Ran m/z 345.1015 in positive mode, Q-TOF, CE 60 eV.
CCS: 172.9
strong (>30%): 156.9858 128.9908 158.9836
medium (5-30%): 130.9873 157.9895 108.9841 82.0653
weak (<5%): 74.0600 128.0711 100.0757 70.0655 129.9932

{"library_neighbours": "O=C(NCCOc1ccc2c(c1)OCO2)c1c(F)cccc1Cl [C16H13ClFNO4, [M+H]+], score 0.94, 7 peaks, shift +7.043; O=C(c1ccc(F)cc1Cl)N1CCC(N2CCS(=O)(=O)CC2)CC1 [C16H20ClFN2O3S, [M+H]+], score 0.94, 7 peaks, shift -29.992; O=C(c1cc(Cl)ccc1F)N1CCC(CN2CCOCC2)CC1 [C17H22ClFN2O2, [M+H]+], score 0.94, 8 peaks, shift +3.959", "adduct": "[M+H]+", "formula": "C15H18ClFN2O4", "precursor_ion": "C15H19ClFN2O4+", "fragments": "156.9858 C7H3ClFO+, 128.9908 C6H3ClF+, 108.9841 C6H2Cl+", "rdbe": "7", "groups": "carboxylic acid, amide, tertiary amine, benzene ring, morpholine, aryl fluoride, aryl chloride", "smiles": "CN(CC(=O)O)CC1CN(C(=O)c2ccc(Cl)cc2F)CCO1"}
